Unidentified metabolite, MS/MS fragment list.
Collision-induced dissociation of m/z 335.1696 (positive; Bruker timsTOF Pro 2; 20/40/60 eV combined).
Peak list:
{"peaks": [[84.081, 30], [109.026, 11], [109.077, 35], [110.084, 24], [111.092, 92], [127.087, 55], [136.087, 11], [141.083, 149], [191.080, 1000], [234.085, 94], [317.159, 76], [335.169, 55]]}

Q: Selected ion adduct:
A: [M+H]+
Q: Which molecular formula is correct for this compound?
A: C14H21F3N4O2
Q: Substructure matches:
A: alcohol; urea; pyrazole; trifluoromethyl
Q: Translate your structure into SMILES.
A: n1(C)nc(C)c(C(NC(=O)NCC2(CO)CC2)C(F)(F)F)c1C
